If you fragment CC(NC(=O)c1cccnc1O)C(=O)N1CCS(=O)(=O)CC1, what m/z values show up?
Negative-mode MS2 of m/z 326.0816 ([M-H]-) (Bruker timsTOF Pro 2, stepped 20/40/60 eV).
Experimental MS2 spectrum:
326.081(100) C13H16N3O5S- | 234.088(65) C11H12N3O3- | 208.073(24) C9H10N3O3- | 190.062(10) C9H8N3O2- | 147.056(13) C8H7N2O- | 120.045(5) | 119.061(6) C7H7N2- | 119.025(8) C6H3N2O- | 113.071(6) C5H9N2O- | 103.029(7) C6H3N2- | 94.029(8) C5H4NO-
Ion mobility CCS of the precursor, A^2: 181.5
